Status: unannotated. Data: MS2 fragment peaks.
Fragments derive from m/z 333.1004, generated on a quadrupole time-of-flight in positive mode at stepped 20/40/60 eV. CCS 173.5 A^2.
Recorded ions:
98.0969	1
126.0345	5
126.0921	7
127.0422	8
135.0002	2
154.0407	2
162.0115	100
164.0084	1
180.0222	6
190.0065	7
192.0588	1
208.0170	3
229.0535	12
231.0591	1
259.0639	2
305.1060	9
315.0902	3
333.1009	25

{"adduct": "[M+H]+", "formula": "C17H17ClN2O3", "smiles": "CC(CN(C(=O)c1ccc2ccc(Cl)cc2n1)C1CC1)C(=O)O"}
